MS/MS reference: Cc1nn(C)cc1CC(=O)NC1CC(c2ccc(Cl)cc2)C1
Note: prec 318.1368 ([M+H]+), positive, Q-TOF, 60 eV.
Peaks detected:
<MZ>68.050 82.066 89.039 109.077 115.055 125.016 127.055 128.062 129.070 130.078 137.072</MZ>
<rel_int>2 3 3 100 26 32 10 27 39 21 5</rel_int>
<ion>"C4H6N+" "C5H8N+" "C7H5+" "C6H9N2+" "C9H7+" "C7H6Cl+" "C10H7+" "C10H8+" "C10H9+" "C10H10+" "C7H9N2O+"</ion>
Collision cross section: 192.1
